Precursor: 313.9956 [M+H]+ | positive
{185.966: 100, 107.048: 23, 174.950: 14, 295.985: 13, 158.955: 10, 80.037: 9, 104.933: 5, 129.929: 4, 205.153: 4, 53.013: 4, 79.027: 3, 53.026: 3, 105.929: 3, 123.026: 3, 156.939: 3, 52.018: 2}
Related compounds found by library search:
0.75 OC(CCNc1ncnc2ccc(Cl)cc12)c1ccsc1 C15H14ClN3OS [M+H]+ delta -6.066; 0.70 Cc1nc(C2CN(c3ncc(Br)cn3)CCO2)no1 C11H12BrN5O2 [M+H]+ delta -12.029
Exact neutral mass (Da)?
312.9884
So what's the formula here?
C11H12BrN3OS
What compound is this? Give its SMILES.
OC(CCNc1ncc(Br)cn1)c1ccsc1
Which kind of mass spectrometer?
Orbitrap ID-X, MSn scans merged into one pseudo-MS2
CE:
stepped or merged NCE 15/20/40/60
